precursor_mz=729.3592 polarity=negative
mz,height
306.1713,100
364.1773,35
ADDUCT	[2M-H]-
FORMULA	C19H27NO6
PRECURSOR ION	C38H53N2O12-
FRAGMENTS	364.1773 C19H26NO6-, 306.1713 C17H24NO4-
SMILES	CCOc1cc(C(=O)N2CCOCC2CC(C)C)ccc1OCC(=O)O
INSTRUMENT	Bruker timsTOF Pro 2
COLLISION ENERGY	40 eV
CCS	265.2
